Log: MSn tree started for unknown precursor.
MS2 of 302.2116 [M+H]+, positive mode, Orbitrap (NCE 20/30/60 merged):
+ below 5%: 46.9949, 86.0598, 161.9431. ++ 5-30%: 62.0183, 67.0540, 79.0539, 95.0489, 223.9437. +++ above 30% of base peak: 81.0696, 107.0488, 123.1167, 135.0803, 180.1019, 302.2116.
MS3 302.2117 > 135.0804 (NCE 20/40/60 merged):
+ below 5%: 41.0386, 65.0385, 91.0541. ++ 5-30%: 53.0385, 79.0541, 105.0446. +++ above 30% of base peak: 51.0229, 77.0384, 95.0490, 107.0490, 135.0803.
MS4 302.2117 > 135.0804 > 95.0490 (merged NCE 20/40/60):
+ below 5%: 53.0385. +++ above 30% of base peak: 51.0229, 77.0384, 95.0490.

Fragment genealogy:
C19H28NO2+ -(C10H17NO)-> C9H11O+ -(C3H4)-> C6H7O+
FORMULA: C19H27NO2
SMILES: CCC(Oc1ccccc1)C(=O)NC(C)C1CC2CCC1C2
